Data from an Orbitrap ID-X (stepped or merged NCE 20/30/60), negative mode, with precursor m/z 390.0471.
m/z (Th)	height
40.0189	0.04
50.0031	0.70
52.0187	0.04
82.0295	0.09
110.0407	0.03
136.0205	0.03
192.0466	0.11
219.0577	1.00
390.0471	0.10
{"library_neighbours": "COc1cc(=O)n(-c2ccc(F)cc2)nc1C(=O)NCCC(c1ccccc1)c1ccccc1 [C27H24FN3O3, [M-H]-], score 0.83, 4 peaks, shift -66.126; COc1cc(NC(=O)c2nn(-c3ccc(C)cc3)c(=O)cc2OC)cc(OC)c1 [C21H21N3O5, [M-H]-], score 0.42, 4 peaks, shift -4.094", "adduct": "[M-H]-", "formula": "C18H12ClF2N3O3", "smiles": "COc1cc(=O)n(-c2ccc(F)cc2)nc1C(=O)Nc1ccc(F)c(Cl)c1"}
